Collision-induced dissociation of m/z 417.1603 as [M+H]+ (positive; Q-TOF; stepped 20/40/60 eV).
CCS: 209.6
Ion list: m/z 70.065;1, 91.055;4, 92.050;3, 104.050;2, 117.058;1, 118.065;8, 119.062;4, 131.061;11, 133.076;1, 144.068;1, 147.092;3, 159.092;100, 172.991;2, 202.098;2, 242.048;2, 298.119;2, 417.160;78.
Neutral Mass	416.1518
Formula	C20H24N4O4S
Precursor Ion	C20H25N4O4S+
Smiles	c1ccc2nc(CNC(=O)c3cc(S(=O)(=O)N4CCCC4)c(C)o3)n(CC)c2c1
